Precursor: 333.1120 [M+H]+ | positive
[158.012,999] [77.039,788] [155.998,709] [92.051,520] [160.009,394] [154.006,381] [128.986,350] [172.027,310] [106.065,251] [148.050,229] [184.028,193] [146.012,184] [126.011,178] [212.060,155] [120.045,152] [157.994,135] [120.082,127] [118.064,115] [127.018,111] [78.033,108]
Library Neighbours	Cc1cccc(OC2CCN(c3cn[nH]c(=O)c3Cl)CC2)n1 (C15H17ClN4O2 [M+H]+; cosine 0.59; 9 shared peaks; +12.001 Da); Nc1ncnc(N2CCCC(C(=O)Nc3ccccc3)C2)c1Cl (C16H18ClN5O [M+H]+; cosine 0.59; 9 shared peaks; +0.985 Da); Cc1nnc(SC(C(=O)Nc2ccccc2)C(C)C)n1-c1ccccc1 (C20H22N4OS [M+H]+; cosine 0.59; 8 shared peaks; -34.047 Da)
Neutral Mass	332.1040
Candidate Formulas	C13H20N2O6S (+1.6 ppm), C16H17ClN4O2 (+2.2 ppm), C22H12N4 (-4.4 ppm), C19H13FN4O (-7.9 ppm), C10H22Cl2N4O4 (+8.8 ppm); 81 CHNOPSFCl formulas within 10 ppm
Formula	C16H17ClN4O2
Precursor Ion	C16H18ClN4O2+
Fragments	158.012 C5H5ClN3O+, 155.998 C5H3ClN3O+, 77.039 C6H5+
Groups	amide; benzene ring; piperidine; aryl chloride
Smiles	O=C(Nc1ccccc1)C1CCN(c2cn[nH]c(=O)c2Cl)CC1
Instrument	Bruker timsTOF Pro 2
Collision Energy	60 eV
Ccs	175.1
